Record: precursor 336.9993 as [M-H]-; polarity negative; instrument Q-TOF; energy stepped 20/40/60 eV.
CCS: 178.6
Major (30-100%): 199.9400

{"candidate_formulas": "C13H11ClN4OS2 (+0.9 ppm), C16H10ClF2O2P (-2.7 ppm), C12H15ClO5S2 (+4.8 ppm); 124 CHNOPSFCl formulas within 10 ppm", "formula": "C13H11ClN4OS2", "fragments": "199.9400 C7H3ClNS2-", "smiles": "O=C(NCCn1cccn1)c1cnc(-c2ccc(Cl)s2)s1"}
